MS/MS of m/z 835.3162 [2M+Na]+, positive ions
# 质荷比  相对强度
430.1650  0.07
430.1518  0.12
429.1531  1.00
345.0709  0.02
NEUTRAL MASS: 406.1641
FORMULA: C22H22N4O4
INSTRUMENT: Bruker timsTOF Pro 2
COLLISION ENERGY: 20/40/60 eV combined
